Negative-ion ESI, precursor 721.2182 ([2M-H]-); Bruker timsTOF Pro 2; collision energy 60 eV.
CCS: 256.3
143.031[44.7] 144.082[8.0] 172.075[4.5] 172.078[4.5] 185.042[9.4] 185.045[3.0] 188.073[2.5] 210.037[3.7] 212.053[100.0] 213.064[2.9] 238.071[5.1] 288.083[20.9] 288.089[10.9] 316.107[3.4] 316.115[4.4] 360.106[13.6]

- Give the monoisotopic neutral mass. 361.1126
- Formula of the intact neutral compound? C19H17F2NO4
- Precursor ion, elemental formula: C38H33F4N2O8-
- Putative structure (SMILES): C1CC(C(=O)O)N(C(=O)c2ccc(OC(F)F)cc2)C1c1ccccc1
- Name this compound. (5S)-1-[4-(difluoromethoxy)benzoyl]-5-phenylpyrrolidine-2-carboxylic acid
